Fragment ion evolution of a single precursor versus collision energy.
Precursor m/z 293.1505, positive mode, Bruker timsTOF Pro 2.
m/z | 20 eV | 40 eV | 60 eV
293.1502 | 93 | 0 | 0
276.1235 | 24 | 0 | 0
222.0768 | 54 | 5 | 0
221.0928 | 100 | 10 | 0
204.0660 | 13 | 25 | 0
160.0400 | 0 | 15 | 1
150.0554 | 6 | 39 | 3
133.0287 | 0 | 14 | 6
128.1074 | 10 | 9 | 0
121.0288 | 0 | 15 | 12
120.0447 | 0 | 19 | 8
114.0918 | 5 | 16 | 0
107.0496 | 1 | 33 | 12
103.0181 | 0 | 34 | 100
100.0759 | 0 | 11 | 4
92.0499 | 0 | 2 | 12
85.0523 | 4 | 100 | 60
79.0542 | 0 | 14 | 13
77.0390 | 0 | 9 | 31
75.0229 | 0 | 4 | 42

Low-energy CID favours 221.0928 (C11H13N2O3+), whereas high-energy CID favours 103.0181 (C7H3O+).
Adduct	[M+H]+
Fragments	276.1235 C15H18NO4+; 222.0768 C11H12NO4+; 221.0928 C11H13N2O3+; 204.0660 C11H10NO3+; 160.0400 C9H6NO2+; 150.0554 C8H8NO2+; 133.0287 C8H5O2+; 121.0288 C7H5O2+
Formula	C15H20N2O4
Smiles	CC1CCOCCN1C(=O)COc1ccc(C(N)=O)cc1
